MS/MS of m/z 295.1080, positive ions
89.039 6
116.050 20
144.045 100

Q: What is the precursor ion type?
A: [M+H]+
Q: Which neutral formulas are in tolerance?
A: C8H16FN6O3P (+0.6 ppm), C17H14N2O3 (+1.0 ppm), C10H14N8OS (-1.4 ppm), C9H15F5N2O3 (+1.5 ppm), C12H17F3N2OS (-2.2 ppm); 20 CHNOPSFCl formulas within 5 ppm
Q: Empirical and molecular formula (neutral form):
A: C17H14N2O3
Q: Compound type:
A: Benzenoids / Benzene and substituted derivatives
Q: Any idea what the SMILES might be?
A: COC(=O)c1ccccc1NC(=O)c1c[nH]c2ccccc12
Q: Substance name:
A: Cephalandole B
Q: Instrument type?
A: Orbitrap ID-X
Q: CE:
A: NCE 60
